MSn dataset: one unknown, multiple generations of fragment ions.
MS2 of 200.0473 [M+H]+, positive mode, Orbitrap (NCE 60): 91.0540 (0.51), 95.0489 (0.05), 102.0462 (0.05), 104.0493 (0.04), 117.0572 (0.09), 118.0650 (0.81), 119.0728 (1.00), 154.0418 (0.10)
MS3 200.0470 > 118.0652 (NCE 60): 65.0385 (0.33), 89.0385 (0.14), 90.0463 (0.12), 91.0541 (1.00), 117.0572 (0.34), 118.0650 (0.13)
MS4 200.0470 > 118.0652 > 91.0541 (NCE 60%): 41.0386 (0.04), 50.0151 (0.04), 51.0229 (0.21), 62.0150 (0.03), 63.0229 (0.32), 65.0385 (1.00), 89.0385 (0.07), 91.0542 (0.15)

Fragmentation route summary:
C9H11ClNO2+ -(CH3ClO2)-> C8H8N+ -(CHN)-> C7H7+
1. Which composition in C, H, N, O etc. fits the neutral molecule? C9H10ClNO2
2. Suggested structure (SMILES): NC(Cc1ccccc1Cl)C(=O)O
